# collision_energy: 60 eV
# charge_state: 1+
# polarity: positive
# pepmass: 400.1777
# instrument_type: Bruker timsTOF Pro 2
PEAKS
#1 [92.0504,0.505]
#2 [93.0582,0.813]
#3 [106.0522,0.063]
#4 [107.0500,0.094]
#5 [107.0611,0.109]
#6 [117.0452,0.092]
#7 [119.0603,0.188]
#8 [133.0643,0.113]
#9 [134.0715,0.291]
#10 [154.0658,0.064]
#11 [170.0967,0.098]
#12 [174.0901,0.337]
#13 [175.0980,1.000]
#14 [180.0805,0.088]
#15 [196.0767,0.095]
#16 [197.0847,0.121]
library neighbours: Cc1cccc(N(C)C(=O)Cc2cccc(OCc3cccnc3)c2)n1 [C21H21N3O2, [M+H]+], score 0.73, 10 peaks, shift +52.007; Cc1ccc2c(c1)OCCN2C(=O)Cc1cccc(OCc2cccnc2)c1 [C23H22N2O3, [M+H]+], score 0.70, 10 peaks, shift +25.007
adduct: [M+H]+
candidate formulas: C23H21N5O2 (+2.3 ppm), C19H26FNO7 (+2.7 ppm), C19H29NO6S (-2.8 ppm), C15H31ClN3O5P (+3.6 ppm), C18H29F4NS2 (+6.7 ppm); 90 CHNOPSFCl formulas within 10 ppm
formula: C23H21N5O2
fragments: 175.0980 C9H11N4+, 93.0582 C6H7N+, 92.0504 C6H6N+
smiles: Cc1n[nH]c(-c2ccc(NC(=O)Cc3cccc(OCc4cccnc4)c3)cc2)n1
name: N-[4-(3-methyl-1H-1,2,4-triazol-5-yl)phenyl]-2-{3-[(pyridin-3-yl)methoxy]phenyl}acetamide
